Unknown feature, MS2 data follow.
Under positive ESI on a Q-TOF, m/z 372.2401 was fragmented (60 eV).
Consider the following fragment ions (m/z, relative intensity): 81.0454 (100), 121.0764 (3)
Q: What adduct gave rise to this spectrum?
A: [M+H]+
Q: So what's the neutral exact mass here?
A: 371.2321
Q: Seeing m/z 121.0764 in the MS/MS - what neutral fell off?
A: C13H21N3O2
Q: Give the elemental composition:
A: C20H29N5O2
Q: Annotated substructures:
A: amide, tertiary amine, pyridine, pyrrolidine, pyrazole
Q: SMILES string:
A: C1CC(Oc2ccnc(CNC(C)=O)c2)CN1Cc1cnn(C(C)(C)C)c1
